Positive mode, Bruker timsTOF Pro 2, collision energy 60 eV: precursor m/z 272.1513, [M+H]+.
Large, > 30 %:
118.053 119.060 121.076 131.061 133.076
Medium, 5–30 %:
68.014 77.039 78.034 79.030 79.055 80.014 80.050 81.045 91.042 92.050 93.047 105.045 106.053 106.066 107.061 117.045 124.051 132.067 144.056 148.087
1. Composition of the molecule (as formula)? C14H17N5O
2. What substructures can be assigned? pyrrolidine, pyrimidine
3. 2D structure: O(CC)c1cc(N2CCC(c3cnccn3)C2)ncn1
